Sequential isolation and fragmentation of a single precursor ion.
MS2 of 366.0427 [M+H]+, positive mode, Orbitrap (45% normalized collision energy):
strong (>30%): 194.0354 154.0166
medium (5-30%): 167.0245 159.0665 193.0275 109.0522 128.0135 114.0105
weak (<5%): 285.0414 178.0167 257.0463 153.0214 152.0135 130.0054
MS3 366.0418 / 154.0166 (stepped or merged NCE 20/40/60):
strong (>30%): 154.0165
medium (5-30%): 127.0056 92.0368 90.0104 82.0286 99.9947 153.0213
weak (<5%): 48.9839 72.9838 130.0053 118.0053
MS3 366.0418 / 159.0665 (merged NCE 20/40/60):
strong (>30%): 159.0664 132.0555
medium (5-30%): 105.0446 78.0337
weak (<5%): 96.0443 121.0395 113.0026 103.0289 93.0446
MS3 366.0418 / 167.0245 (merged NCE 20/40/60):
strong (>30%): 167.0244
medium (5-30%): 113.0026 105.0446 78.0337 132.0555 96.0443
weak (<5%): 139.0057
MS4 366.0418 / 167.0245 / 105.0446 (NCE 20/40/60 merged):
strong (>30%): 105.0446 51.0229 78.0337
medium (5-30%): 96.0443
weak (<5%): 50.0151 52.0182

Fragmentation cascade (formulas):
C14H13ClN5O3S+, minus C6H6ClNO3S gives C8H7N4+
Top-ranked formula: C14H12ClN5O3S. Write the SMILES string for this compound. COc1cncc(S(=O)(=O)Nc2ccn(-c3ncccc3Cl)n2)c1.
